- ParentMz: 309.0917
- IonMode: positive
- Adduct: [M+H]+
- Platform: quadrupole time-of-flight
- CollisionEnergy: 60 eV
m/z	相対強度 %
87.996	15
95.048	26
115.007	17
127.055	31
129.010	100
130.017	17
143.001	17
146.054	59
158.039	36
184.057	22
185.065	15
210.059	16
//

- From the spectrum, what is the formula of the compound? C14H14ClFN4O
- SMILES: c1cc(C2CC(O)CN2c2ncnc(N)c2Cl)ccc1F
